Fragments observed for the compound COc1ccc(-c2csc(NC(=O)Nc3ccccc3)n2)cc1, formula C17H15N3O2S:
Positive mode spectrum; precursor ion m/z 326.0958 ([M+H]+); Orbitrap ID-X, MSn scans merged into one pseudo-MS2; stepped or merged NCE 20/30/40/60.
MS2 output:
326.0954:123[C17H16N3O2S+] 233.0379:196[C11H9N2O2S+] 207.0586:999[C10H11N2OS+] 192.0350:192[C9H8N2OS+] 164.0402:141[C8H8N2S+] 150.0132:187 121.0647:113 121.0105:81
